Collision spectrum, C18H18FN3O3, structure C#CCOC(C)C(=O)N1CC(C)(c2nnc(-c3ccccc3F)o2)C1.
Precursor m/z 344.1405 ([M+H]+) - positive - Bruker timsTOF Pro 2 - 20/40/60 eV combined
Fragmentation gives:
m/z	205.0777	344.1409	234.1042	162.0718	177.0825	122.0405	123.0261	288.1148	260.1201	243.0931	83.0495
rel_int	1.000	0.282	0.253	0.123	0.118	0.116	0.112	0.063	0.058	0.035	0.028
